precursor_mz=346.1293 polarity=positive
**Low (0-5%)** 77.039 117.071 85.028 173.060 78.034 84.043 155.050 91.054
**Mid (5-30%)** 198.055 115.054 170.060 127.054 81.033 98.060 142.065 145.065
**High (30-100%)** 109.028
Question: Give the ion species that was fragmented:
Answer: [M+H]+
Question: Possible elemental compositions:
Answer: C15H20FNO7 (-1.0 ppm), C18H19NO6 (+2.3 ppm), C13H21Cl2N7 (-4.4 ppm), C11H19F4N5OS (-7.6 ppm); 65 CHNOPSFCl formulas within 10 ppm
Question: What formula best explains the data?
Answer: C18H19NO6
Question: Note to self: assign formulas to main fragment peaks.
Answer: 198.055 C12H8NO2+; 170.060 C11H8NO+; 145.065 C10H9O+; 127.054 C10H7+; 109.028 C6H5O2+; 98.060 C5H8NO+; 81.033 C5H5O+; 77.039 C6H5+
Question: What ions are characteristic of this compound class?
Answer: 77.039 = phenyl
Question: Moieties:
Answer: carboxylic acid; amide; benzene ring; morpholine; furan
Question: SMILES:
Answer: O=C(O)CC1CN(C(=O)c2occc2COc2ccccc2)CCO1
Question: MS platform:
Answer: Bruker timsTOF Pro 2
Question: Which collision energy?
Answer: 60 eV
Question: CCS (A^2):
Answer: 180.8
